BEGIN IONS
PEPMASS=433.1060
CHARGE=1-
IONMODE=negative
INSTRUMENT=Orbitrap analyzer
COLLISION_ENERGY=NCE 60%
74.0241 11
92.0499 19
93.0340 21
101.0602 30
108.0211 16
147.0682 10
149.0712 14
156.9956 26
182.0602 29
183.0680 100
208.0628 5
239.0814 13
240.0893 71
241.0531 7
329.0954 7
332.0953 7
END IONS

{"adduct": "[M-H]-", "neutral_mass": "434.1148", "formula": "C20H22N2O7S", "precursor_ion": "C20H21N2O7S-", "fragments": "156.9956 C6H5O3S-, 149.0712 C8H9N2O-, 101.0602 C5H9O2-, 93.0340 C6H5O-, 92.0499 C6H6N-", "smiles": "c1(C(=O)NCC(=O)O)ccccc1NS(=O)(=O)c1ccc(OC(=O)C(C)(C)C)cc1", "name": "Sivelestat"}
